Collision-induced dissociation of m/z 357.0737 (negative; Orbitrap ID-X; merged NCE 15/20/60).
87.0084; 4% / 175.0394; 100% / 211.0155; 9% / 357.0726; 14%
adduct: [M+Cl]-
formula: C16H18O7
class: Coumarin glycosides
groups: alcohol, glycoside, benzene ring
name: 4-Methylumbelliferyl-alpha-L-rhamnopyranoside
smiles: Cc1cc(=O)oc2cc(OC3OC(C)C(O)C(O)C3O)ccc12
